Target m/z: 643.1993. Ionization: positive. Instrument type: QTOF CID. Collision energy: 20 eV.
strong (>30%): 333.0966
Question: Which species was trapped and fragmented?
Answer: [2M+Na]+
Question: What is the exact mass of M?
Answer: 310.1066
Question: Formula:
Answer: C16H14N4O3
Question: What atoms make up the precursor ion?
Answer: C32H28N8NaO6+
Question: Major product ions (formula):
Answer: 333.0966 C16H14N4NaO3+
